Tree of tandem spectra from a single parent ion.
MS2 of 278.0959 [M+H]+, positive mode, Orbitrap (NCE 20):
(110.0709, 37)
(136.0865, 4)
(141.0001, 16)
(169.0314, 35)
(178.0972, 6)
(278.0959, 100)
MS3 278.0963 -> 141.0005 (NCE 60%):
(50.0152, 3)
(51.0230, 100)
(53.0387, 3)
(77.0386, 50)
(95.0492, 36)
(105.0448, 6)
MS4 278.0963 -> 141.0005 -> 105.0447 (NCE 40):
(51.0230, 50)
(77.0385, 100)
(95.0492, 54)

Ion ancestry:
C13H16N3O2S+ -(C7H11N3)-> C6H5O2S+
formula: C13H15N3O2S
smiles: O=S(=O)(CCn1cc(C2CC2)nn1)c1ccccc1
